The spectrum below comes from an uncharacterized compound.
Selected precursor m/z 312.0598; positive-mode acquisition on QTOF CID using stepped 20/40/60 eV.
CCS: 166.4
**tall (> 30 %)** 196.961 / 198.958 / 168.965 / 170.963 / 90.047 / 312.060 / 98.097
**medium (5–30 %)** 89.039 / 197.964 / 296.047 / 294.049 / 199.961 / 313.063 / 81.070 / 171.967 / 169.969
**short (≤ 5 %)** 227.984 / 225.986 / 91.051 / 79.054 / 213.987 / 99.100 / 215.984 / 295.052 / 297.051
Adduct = [M+H]+
Formula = C14H18BrNO2
Smiles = Cc1cc(Br)cc(C(=O)N2CCCC2(C)CO)c1
